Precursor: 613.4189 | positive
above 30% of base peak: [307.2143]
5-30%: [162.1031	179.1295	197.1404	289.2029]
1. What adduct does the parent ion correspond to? [2M+H]+
2. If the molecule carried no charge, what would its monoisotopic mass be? 306.2056
3. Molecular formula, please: C16H26N4O2
4. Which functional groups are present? amide, alcohol
5. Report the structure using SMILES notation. C1C(c2nncn2C)CC(CNC(=O)C2CCCCC2)C1O
6. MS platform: Bruker timsTOF Pro 2
7. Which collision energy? stepped 20/40/60 eV
8. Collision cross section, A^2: 248.3
